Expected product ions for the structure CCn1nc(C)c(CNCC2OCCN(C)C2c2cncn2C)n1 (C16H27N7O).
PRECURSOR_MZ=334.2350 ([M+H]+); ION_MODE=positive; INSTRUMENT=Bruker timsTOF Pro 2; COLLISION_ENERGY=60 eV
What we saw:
mz           I [%]
=========================
84.044       15
95.061       4
96.056       23
96.068       23
97.077       11
98.060       4
100.076      6
124.088      43
125.072      100
CCS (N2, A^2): 176.6
